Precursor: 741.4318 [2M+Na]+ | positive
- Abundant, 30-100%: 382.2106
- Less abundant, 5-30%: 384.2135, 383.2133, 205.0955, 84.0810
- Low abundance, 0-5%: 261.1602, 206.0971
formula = C20H29N3O3
precursor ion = C40H58N6NaO6+
fragments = 382.2106 C20H29N3NaO3+; 205.0955 C9H14N2NaO2+; 84.0810 C5H10N+
rdbe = 8
smiles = CNC(=O)C1CCC(NC(=O)N2CCC(c3ccc(OC)cc3)C2)CC1
instrument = Bruker timsTOF Pro 2
collision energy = 60 eV
ccs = 276.4
